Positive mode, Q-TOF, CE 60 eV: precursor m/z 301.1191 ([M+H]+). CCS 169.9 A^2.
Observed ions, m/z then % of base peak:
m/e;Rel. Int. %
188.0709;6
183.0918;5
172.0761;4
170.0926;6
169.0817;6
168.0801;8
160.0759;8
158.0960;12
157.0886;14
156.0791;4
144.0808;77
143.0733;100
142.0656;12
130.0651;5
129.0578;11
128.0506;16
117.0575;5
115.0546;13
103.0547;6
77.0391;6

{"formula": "C16H16N2O4", "smiles": "Cc1cc(C(=O)N2CCOCC2C(=O)O)c2ccccc2n1", "name": "4-(2-methylquinoline-4-carbonyl)morpholine-3-carboxylic acid"}
